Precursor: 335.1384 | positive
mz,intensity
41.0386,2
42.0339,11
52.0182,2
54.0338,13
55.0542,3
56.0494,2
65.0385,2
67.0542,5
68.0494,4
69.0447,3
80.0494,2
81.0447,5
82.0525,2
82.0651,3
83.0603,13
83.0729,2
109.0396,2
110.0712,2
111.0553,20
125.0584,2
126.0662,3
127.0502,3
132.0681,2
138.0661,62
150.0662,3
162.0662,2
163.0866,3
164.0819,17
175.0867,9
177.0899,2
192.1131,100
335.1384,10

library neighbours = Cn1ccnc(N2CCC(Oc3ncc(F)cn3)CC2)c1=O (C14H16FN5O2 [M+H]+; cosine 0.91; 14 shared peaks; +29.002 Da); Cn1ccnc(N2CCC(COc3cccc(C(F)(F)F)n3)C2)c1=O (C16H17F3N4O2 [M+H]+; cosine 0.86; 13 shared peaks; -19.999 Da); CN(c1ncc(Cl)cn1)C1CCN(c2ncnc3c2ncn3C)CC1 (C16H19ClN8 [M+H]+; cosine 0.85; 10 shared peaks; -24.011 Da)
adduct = [M+H]+
formula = C15H19ClN6O
smiles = CN(c1ncc(Cl)cn1)C1CCN(c2nccn(C)c2=O)CC1
instrument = Orbitrap ID-X, MSn scans merged into one pseudo-MS2
collision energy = stepped or merged NCE 20/30/40/60
